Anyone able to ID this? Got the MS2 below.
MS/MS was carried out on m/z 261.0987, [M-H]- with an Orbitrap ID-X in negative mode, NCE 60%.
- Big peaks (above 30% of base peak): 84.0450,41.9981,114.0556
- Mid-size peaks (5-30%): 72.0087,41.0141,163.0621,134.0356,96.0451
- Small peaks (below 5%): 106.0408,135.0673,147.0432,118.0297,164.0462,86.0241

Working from [M-H]-: M = 261.0987 + 1.0073 = 262.1060 Da.
Neutral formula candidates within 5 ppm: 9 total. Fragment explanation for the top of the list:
C8H18F3N2O2P +0.7 ppm, 91%
C7H15ClN8O +0.9 ppm, 71%
C12H14N4O3 -2.3 ppm, 100%
C7H14F4N4O2 +2.6 ppm, 91%
Most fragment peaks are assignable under C12H14N4O3, so it is kept (-2.3 ppm, RDBE 8).
Fragment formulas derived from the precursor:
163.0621 C7H7N4O-, loss of C5H6O2
114.0556 C5H8NO2-, loss of C7H5N3O
84.0450 C4H6NO-, loss of C8H7N3O2
72.0087 C2H2NO2-, loss of C10H11N3O
41.9981 CNO-, loss of C11H13N3O2; cyanate
Putative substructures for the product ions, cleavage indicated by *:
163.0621 *NCc1nc(-c2ccco2)n[nH]1
114.0556 *NC(=O)C1CCCO1
So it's O=C(NCc1nc(-c2ccco2)n[nH]1)C1CCCO1, which fits C12H14N4O3.
